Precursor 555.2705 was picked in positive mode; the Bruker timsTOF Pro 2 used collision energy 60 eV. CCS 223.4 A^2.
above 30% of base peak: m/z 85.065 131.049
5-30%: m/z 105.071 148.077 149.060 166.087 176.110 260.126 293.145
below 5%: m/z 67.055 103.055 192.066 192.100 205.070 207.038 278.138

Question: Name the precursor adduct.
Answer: [2M+H]+
Question: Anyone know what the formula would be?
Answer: C15H19NO4
Question: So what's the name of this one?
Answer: 4-{2-[(5-methyloxolan-2-yl)formamido]ethyl}benzoic acid
Question: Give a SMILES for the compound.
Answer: CC1CCC(C(=O)NCCc2ccc(C(=O)O)cc2)O1
